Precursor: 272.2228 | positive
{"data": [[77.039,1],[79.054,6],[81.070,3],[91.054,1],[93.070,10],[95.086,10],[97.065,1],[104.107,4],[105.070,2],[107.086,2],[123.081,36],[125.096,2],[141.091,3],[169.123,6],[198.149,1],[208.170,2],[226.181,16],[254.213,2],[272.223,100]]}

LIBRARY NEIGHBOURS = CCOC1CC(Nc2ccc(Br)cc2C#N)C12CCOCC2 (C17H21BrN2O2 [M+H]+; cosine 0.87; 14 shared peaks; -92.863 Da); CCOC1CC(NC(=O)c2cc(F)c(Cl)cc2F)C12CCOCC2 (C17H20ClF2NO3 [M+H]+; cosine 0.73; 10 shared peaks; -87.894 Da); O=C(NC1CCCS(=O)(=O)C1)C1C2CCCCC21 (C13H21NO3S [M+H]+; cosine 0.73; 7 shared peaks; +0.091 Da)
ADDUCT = [M+H]+
CANDIDATE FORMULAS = C15H29NO3 (+2.9 ppm), C13H26FN5 (-6.3 ppm)
FORMULA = C15H29NO3
PRECURSOR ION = C15H30NO3+
GROUPS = alcohol; secondary amine
SMILES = CCOC1CC(NCC(O)C(C)C)C12CCOCC2
INSTRUMENT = Bruker timsTOF Pro 2
COLLISION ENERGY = 20 eV
CCS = 166.6
